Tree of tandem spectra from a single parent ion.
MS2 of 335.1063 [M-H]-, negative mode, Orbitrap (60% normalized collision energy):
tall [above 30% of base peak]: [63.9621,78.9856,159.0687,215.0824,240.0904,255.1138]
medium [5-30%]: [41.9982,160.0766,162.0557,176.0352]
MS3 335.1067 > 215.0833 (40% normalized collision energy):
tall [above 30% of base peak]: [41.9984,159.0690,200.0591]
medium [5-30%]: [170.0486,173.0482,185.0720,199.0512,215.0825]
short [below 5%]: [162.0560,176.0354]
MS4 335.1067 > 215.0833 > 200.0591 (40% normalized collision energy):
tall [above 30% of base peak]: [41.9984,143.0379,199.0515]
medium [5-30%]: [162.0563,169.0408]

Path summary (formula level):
C16H19N2O4S- -(C4H8O2S)-> C12H11N2O2- -(CH3)-> C11H8N2O2-
Give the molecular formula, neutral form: C16H20N2O4S
Identify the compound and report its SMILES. CC1(C)C(=O)Nc2ccc(C(=O)N3CCC(S(C)(=O)=O)C3)cc21
